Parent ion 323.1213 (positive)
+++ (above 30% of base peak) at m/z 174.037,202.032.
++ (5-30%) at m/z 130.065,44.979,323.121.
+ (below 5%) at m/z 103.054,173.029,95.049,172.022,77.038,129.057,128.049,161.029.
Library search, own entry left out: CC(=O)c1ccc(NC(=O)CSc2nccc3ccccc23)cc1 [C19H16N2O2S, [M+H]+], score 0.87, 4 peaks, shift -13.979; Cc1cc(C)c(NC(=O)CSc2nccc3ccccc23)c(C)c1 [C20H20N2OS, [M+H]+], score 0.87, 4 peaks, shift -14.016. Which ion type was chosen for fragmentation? [M+H]+. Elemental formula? C19H18N2OS. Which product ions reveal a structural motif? 77.038 = phenyl. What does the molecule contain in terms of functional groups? amide; thioether; benzene ring; pyridine. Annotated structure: Cc1cccc(C)c1NC(=O)CSc1cccc2cccnc12. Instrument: Orbitrap ID-X, MSn scans merged into one pseudo-MS2. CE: NCE 20/30/40/60 merged.
